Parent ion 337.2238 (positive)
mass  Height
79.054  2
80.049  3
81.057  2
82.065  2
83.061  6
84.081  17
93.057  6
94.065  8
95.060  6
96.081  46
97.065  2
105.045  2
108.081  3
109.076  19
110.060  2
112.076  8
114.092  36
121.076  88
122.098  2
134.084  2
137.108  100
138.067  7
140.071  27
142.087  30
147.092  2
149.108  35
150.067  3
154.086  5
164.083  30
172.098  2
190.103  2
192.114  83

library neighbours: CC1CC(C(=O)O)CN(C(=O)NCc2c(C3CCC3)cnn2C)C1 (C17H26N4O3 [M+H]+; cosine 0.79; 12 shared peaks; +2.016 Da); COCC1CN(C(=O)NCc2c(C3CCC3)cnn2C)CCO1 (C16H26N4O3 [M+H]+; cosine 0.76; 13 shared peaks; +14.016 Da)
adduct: [M+H]+
neutral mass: 336.2161
formula: C17H28N4O3
precursor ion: C17H29N4O3+
fragments: 192.114 C10H14N3O+; 137.108 C8H13N2+; 121.076 C7H9N2+; 114.092 C6H12NO+; 96.081 C6H10N+
diagnostic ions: 84.081 = tetrahydropyridinium (piperidine type)
smiles: C1CCC1c1cnn(C)c1CNC(=O)N1CCCC(CO)(OC)C1
name: N-[(4-cyclobutyl-1-methyl-1H-pyrazol-5-yl)methyl]-3-(hydroxymethyl)-3-methoxypiperidine-1-carboxamide
instrument: Bruker timsTOF Pro 2
collision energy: 40 eV
ccs: 183.0
